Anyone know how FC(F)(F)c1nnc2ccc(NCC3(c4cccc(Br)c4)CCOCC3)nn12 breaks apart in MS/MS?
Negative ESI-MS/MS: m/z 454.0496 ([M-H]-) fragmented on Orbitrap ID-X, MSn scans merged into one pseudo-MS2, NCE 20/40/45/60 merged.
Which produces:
High (>30%): 187.0235 [C6H2F3N4-]. Mid (5-30%): 64.0192 78.9183 [Br-] 88.0004 89.0145 108.0067 159.0174 454.0498 [C18H16BrF3N5O-]. Low (<5%): 112.0005 119.0051 132.0067 160.0128.
